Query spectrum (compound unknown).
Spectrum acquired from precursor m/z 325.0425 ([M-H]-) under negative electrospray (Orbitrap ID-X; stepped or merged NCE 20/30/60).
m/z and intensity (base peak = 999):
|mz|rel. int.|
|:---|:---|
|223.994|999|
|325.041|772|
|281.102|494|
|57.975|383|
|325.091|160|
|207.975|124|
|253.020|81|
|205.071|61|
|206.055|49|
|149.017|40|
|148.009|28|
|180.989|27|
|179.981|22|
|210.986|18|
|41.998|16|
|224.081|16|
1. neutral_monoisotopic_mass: 326.0507
2. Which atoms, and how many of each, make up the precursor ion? C12H13N4O3S2-
3. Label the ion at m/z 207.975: C8H4N2OS2-
4. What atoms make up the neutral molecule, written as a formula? C12H14N4O3S2
5. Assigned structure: CCOC(=O)N1CCc2c(sc3[nH]c(=S)n(N)c(=O)c23)C1
